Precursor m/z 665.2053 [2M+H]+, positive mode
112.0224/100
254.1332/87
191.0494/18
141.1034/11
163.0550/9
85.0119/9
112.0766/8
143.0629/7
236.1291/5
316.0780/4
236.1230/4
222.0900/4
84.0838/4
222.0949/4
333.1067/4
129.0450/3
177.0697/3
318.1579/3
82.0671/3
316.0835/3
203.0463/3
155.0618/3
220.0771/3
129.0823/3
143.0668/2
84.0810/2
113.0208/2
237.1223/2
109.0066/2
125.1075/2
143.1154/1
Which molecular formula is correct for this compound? C12H20N4O3S2. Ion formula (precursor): C24H41N8O6S4+. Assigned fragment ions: 316.0780 C12H18N3O3S2+, 254.1332 C12H20N3OS+, 222.0949 C12H16NOS+, 222.0900 C7H16N3O3S+, 143.0629 C6H11N2S+, 141.1034 C7H13N2O+, 112.0766 C6H10NO+, 112.0224 C5H6NS+. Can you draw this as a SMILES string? Cc1ncsc1CN(C)C(=O)C1CCN(S(N)(=O)=O)CC1. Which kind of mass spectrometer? Bruker timsTOF Pro 2. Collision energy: 60 eV. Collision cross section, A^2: 240.9.
